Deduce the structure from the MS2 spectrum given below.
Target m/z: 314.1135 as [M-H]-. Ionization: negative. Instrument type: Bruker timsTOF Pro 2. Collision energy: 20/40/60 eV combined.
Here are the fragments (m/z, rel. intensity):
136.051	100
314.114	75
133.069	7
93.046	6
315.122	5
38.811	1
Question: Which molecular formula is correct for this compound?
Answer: C16H17N3O4
Question: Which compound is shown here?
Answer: 3-(4-methoxyphenyl)-3-[(5-methylpyrazin-2-yl)formamido]propanoic acid
Question: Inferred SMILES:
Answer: O=C(NC(CC(=O)O)c1ccc(OC)cc1)c1cnc(C)cn1
